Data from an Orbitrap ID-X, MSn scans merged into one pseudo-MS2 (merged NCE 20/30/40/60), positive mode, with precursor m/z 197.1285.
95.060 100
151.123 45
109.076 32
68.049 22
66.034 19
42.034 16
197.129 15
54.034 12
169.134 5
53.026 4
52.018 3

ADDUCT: [M+H]+
FORMULA: C10H16N2O2
FRAGMENTS: 169.134 C9H17N2O+; 151.123 C9H15N2+; 95.060 C5H7N2+; 66.034 C4H4N+; 52.018 C3H2N+
NEUTRAL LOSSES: CO (carbon monoxide) to 169.134, CH2O2 (formic acid (or H2O + CO)) to 151.123
GROUPS: carboxylic acid; pyrazole
SMILES: CC(C)(C)Cc1cn[nH]c1CC(=O)O
